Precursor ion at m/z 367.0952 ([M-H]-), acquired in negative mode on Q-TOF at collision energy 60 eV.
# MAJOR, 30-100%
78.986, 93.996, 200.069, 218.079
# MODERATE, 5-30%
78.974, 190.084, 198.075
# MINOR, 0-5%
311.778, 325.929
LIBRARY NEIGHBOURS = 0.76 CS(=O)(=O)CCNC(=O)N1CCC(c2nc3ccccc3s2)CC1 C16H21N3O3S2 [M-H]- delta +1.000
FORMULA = C14H19F3N2O4S
GROUPS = amide; sulfonamide; piperidine; furan; trifluoromethyl
SMILES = CS(=O)(=O)NCc1ccc(C(=O)N2CCC(CC(F)(F)F)CC2)o1
